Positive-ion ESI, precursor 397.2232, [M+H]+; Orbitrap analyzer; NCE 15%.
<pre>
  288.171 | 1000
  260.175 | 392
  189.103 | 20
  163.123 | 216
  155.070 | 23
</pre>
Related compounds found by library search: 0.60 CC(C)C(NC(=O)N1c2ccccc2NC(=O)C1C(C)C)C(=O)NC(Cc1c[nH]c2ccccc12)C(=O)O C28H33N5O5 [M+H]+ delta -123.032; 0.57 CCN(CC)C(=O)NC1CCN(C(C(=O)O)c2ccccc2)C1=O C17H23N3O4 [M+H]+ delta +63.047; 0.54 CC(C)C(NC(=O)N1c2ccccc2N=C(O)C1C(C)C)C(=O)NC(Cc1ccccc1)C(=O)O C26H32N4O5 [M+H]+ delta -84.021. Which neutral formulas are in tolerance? C22H28N4O3 (-0.5 ppm), C15H28N10OS (-2.3 ppm), C21H32O7 (+2.8 ppm), C16H34Cl2N6O (-3.0 ppm), C20H33N2O4P (-4.7 ppm); 32 CHNOPSFCl formulas within 5 ppm. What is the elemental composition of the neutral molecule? C22H28N4O3. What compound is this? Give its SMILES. C(=O)(Nc1ccc(O)cc1)C(NC(=O)N1CCN(c2ccccc2)CC1)C(C)C.
